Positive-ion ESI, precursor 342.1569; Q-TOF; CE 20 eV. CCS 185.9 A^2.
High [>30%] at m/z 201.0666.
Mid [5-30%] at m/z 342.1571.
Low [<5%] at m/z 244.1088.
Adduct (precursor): [M+H]+. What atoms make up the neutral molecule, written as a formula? C17H19N5O3. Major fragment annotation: 244.1088 C13H14N3O2+, 201.0666 C11H9N2O2+. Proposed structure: CCc1noc(CN(C)C(=O)c2cc(-c3ccc(OC)cc3)n[nH]2)n1.
